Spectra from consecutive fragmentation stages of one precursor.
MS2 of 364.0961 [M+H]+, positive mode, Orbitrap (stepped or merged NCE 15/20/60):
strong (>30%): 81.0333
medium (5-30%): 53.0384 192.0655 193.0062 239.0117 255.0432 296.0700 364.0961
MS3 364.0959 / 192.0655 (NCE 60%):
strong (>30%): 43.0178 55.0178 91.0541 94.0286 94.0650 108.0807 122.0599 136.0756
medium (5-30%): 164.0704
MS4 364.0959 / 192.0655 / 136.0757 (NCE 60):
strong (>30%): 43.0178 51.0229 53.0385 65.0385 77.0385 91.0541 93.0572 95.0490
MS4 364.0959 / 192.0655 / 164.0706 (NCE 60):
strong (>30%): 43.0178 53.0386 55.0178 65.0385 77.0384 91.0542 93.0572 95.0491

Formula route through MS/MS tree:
C16H18N3O5S+, minus C6H8N2O2S gives C10H10NO3+, minus C2O2 gives C8H10NO+
C16H18N3O5S+, minus C6H8N2O2S gives C10H10NO3+, minus CO gives C9H10NO2+
Question: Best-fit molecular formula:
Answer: C16H17N3O5S
Question: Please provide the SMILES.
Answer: CCOC(=O)c1csc(NC(=O)C2CC(=O)N(Cc3ccco3)C2)n1
